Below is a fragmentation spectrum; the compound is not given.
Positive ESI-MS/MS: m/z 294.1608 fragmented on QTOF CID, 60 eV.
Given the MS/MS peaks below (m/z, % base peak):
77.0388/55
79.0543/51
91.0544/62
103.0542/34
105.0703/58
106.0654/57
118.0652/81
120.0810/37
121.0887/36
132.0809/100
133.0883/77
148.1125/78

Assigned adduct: [M+H]+. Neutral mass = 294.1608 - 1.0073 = 293.1535 Da.
Taking C18H19N3O from the 16 candidates at 10 ppm (+2.4 ppm error, RDBE 11).
How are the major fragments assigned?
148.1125 C10H14N+, loss of C8H6N2O
133.0883 C9H11N+, loss of C9H9N2O
132.0809 C9H10N+, loss of C9H10N2O
118.0652 C8H8N+, loss of C10H12N2O
91.0544 C7H7+, loss of C11H13N3O
These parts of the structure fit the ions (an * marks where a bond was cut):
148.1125 *C(C)Nc1cc(C)cc(C)c1
118.0652 *Nc1cc(C)cc(C)c1
Conclusion: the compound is Cc1cc(C)cc(NC(C)C(=O)Nc2cccc(C#N)c2)c1, formula C18H19N3O.
